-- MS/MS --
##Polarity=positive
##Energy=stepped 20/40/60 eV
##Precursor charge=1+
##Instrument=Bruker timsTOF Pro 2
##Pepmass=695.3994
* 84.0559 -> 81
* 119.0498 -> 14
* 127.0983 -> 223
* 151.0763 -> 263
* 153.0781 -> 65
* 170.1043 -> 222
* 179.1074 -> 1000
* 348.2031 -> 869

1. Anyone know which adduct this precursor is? [2M+H]+
2. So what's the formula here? C17H25N5O3
3. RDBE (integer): 8
4. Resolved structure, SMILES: CCOc1ccc(C(C)NC(=O)NC(C)c2nncn2C)cc1OC
